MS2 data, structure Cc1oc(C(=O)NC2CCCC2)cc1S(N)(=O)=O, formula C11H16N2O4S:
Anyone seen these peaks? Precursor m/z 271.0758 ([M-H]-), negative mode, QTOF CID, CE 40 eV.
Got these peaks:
61.971, 45
63.963, 36
77.965, 54
79.982, 1000
81.034, 56
122.026, 23
CCS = 172.4
